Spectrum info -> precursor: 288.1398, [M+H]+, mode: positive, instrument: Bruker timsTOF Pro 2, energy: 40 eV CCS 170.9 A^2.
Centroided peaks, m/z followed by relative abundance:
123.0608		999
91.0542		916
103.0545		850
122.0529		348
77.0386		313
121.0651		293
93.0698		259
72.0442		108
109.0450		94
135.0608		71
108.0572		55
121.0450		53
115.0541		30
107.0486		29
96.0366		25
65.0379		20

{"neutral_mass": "287.1322", "precursor_ion": "C17H19FNO2+", "fragments": "123.0608 C8H8F+, 122.0529 C8H7F+, 121.0651 C8H9O+, 103.0545 C8H7+, 93.0698 C7H9+, 91.0542 C7H7+, 77.0386 C6H5+, 72.0442 C3H6NO+", "diagnostic_ions": "109.0450 = fluorobenzyl, 91.0542 = benzyl/tropylium, 77.0386 = phenyl", "formula": "C17H18FNO2", "rdbe": "9", "groups": "amide, benzene ring, aryl fluoride", "smiles": "Cc1ccc(OCC(=O)NCCc2ccc(F)cc2)cc1"}
